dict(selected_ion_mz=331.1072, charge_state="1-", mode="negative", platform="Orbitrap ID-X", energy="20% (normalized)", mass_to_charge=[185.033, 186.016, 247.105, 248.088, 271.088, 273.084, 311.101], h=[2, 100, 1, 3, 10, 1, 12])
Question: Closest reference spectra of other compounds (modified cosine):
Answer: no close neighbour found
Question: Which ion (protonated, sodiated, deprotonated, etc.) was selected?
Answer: [M-H]-
Question: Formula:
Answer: C15H16F4N2O2
Question: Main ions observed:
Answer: 311.101 C15H14F3N2O2-; 271.088 C15H12FN2O2-; 248.088 C14H12F2NO-
Question: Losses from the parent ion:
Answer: FH (hydrogen fluoride) to 311.101
Question: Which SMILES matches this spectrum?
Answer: c1ccc(F)c(C(F)(F)C(=O)NCC2(C(N)=O)CCCC2)c1F
